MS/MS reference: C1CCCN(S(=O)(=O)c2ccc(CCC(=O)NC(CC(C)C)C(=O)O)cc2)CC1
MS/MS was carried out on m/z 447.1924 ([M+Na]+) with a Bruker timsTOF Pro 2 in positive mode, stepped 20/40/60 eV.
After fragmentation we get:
big peaks (> 30 %): m/z 141.1139	447.1932
mid-size peaks (5–30 %): m/z 85.0754	112.0871	177.9968	310.0653
small peaks (≤ 5 %): m/z 98.0713	334.1032
Collision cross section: 207.1
